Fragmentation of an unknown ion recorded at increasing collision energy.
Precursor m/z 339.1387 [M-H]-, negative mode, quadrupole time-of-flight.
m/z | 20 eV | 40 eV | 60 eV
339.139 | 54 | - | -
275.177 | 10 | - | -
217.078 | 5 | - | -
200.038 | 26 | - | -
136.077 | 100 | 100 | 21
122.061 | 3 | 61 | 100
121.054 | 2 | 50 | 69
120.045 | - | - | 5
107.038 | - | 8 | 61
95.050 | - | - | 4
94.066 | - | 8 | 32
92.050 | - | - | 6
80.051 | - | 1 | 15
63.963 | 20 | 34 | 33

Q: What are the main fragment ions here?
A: 200.038 C8H10NO3S-; 122.061 C7H8NO-; 121.054 C7H7NO-; 107.038 C6H5NO-; 94.066 C6H8N-; 80.051 C5H6N-; 63.963 O2S-
Q: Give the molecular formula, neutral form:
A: C16H24N2O4S
Q: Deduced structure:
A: Cn1ccc(CS(=O)(=O)CC(=O)NCC2CCCCC2)cc1=O
